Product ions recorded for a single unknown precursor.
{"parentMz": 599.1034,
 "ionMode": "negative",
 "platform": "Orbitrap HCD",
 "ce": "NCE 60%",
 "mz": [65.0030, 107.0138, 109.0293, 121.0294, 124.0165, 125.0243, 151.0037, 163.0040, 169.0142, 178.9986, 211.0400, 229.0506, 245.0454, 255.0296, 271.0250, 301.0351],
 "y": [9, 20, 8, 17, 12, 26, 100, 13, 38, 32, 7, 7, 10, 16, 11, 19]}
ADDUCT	[M-H]-
FORMULA	C28H24O15
NAME	3''-Galloylquercitrin
SMILES	CC1OC(Oc2c(-c3ccc(O)c(O)c3)oc3cc(O)cc(O)c3c2=O)C(O)C(OC(=O)c2cc(O)c(O)c(O)c2)C1O
